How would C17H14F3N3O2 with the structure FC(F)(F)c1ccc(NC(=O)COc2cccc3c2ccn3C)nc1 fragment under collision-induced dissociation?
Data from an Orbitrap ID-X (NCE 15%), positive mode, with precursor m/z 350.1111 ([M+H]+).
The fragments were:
(188.0707,1000) (C11H10NO2+);(203.0428,900) (C8H6F3N2O+);(350.1112,519) (C17H15F3N3O2+);(163.0477,412) (C6H6F3N2+);(332.1008,388) (C17H13F3N3O+);(148.0756,195) (C9H10NO+);(160.0758,52) (C10H10NO+)
